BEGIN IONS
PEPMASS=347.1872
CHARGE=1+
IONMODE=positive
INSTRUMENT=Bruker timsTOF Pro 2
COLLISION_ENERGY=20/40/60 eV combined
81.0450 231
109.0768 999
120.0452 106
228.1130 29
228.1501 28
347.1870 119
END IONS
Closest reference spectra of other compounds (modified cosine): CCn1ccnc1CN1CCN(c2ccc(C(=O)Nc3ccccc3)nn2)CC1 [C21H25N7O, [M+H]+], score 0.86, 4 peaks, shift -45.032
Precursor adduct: [M+H]+
What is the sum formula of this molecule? C21H22N4O
Fragment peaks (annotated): 120.0452 C7H6NO+; 109.0768 C6H9N2+; 81.0450 C4H5N2+
Neutral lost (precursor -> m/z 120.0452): C14H17N3
Note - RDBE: 13
Annotated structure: CCn1ccnc1CNc1ccc(C(=O)N2CCc3ccccc32)cc1
